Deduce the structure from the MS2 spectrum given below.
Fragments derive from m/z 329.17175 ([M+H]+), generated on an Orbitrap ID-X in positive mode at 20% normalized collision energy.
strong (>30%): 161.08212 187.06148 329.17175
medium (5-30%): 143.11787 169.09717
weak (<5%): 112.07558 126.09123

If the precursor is [M+H]+, then M = 329.17175 - 1.0073 = 328.1645 Da.
20 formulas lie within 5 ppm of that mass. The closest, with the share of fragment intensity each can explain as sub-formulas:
C16H20N6O2 -0.9 ppm, 100%
C11H21ClN10 +1.7 ppm, 68%
C13H21FN6O3 -4.4 ppm, 62%
m/z 143.11787 is explained by C16H20N6O2 as C7H15N2O+; no subformula of C11H21ClN10 matches it.
Fragments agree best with C16H20N6O2, which has 10 rings plus double bonds and a -0.9 ppm error.
The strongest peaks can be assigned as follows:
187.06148 C9H7N4O+, loss of C7H14N2O
169.09717 C8H13N2O2+, loss of C8H8N4
161.08212 C8H9N4+, loss of C8H12N2O2
143.11787 C7H15N2O+, loss of C9H6N4O
126.09123 C7H12NO+, loss of C9H9N5O
112.07558 C6H10NO+, loss of C10H11N5O
Top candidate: 3-[2-(1-methyl-5-oxopyrrolidin-3-yl)ethyl]-1-[1-(pyridin-4-yl)-1H-pyrazol-4-yl]urea, C16H20N6O2, SMILES CN1CC(CCNC(=O)Nc2cnn(-c3ccncc3)c2)CC1=O
